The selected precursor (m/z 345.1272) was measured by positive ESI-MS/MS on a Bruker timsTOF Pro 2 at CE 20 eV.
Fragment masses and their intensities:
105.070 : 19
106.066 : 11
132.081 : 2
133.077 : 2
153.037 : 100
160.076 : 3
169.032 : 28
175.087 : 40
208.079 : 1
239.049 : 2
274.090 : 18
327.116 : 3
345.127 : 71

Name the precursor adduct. [M+H]+. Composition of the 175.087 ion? C10H11N2O+. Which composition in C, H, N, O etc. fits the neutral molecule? C18H20N2O3S. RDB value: 10. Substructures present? lactam, sulfonamide, benzene ring. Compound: 3,4-dimethyl-N-(2-oxo-1-phenylpyrrolidin-3-yl)benzene-1-sulfonamide. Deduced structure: Cc1ccc(S(=O)(=O)NC2CCN(c3ccccc3)C2=O)cc1C.
